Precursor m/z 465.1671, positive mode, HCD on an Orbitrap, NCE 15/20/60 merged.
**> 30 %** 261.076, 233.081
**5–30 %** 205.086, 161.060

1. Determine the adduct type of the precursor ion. [M+H]+
2. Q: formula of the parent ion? C25H25N2O7+
3. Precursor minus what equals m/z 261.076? C11H12N2O2
4. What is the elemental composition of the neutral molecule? C25H24N2O7
5. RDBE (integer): 15
6. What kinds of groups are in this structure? carboxylic acid; amide; methoxy; benzene ring; indole
7. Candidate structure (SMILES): COc1cc2oc(=O)c(CC(=O)NC(Cc3c[nH]c4ccccc34)C(=O)O)c(C)c2cc1OC
